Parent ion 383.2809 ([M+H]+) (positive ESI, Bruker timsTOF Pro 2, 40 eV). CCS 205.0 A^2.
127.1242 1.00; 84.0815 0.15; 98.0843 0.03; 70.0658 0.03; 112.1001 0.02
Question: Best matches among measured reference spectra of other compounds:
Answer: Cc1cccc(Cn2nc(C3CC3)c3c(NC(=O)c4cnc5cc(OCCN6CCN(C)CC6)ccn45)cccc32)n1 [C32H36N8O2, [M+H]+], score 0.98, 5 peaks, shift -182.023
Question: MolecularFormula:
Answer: C23H34N4O
Question: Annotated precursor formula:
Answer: C23H35N4O+
Question: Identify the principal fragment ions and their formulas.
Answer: 127.1242 C7H15N2+, 98.0843 C5H10N2+, 84.0815 C5H10N+, 70.0658 C4H8N+
Question: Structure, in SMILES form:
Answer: C1CN(C(=O)C(C)N2CCN(C)CC2)CCC1c1c[nH]c2c(CC)cccc12
